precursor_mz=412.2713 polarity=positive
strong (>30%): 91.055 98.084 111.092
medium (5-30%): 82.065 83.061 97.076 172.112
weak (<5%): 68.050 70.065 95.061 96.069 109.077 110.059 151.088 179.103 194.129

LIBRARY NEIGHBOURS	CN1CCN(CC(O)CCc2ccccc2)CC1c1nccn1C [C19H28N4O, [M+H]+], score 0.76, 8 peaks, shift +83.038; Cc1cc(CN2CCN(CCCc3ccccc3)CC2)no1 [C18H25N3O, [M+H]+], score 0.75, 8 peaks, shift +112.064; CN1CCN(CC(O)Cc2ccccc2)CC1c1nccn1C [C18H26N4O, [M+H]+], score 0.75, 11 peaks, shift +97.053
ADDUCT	[M+H]+
CANDIDATE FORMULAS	C14H35FN9O2P (+1.2 ppm), C23H33N5O2 (+1.5 ppm), C20H37N5O2S (-6.7 ppm), C16H38N5O5P (+7.2 ppm); 35 CHNOPSFCl formulas within 10 ppm
FORMULA	C23H33N5O2
SMILES	Cc1cc(CN2CCN(CC(=O)NC3CCN(Cc4ccccc4)CC3)CC2)no1
INSTRUMENT	Bruker timsTOF Pro 2
COLLISION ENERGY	60 eV
CCS	213.1
